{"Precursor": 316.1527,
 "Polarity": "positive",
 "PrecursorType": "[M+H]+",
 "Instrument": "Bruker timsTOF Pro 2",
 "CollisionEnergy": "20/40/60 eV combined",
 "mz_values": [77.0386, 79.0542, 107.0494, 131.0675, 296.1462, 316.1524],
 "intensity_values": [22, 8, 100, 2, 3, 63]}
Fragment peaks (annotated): 107.0494 C7H7O+; 79.0542 C6H7+; 77.0386 C6H5+
Which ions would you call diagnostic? 77.0386 = phenyl
Formula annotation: C16H20F3NO2
Degrees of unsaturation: 6
Deduced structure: C1CCCC(C(=O)N(C)Cc2cccc(O)c2)C1C(F)(F)F
